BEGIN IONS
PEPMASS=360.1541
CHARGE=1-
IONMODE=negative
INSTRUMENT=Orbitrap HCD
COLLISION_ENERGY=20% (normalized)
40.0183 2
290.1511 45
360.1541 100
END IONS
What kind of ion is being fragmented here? [M-H]-. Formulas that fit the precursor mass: C16H22F3N3O3 (+0.1 ppm), C13H27Cl2F2N5 (+0.6 ppm), C21H25ClFNO (+1.4 ppm), C9H22F3N9OS (-1.8 ppm), C24H24ClN (+4.6 ppm); 35 CHNOPSFCl formulas within 5 ppm. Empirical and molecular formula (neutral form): C16H22F3N3O3. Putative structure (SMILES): CC1Cc2c(C(=O)NC3CCC(O)(C(F)(F)F)CC3)n[nH]c2C(C)O1.
